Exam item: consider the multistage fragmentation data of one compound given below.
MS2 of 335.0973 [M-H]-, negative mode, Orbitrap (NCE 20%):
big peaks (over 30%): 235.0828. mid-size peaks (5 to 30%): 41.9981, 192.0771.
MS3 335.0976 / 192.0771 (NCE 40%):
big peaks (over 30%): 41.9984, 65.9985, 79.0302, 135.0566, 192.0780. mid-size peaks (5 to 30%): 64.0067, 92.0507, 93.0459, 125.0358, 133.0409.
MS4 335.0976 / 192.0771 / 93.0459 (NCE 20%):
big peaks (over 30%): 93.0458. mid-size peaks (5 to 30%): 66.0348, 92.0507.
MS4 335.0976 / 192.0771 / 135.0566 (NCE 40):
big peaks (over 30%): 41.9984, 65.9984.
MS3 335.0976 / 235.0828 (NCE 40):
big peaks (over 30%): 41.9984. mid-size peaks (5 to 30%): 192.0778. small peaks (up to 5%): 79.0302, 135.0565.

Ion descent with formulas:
C12H14F3N4O4-, minus C3H4F3NO2 gives C9H10N3O2-, minus C4H5NO2 gives C5H5N2-
C12H14F3N4O4-, minus C3H4F3NO2 gives C9H10N3O2-, minus C2H3NO gives C7H7N2O-
C12H14F3N4O4-, minus C2H3F3O gives C10H11N4O3-
- Determine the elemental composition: C12H15F3N4O4
- Proposed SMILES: C1CC(NC(=O)OCC(F)(F)F)CN1c1cc(=O)n(C)c(=O)[nH]1
